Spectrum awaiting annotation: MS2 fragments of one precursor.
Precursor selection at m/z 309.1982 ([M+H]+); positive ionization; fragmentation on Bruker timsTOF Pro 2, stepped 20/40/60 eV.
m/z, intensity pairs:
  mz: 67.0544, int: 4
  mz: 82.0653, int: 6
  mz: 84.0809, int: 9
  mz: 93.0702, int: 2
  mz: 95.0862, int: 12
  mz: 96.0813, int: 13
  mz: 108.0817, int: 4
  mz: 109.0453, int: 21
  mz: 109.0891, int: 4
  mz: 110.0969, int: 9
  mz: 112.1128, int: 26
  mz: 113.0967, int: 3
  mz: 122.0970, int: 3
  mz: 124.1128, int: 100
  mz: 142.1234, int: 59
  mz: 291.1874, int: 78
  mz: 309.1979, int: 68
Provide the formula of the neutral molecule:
C17H25FN2O2
Structure, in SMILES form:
CN(Cc1ccccc1F)C(=O)CN1CCCC1C(C)(C)O
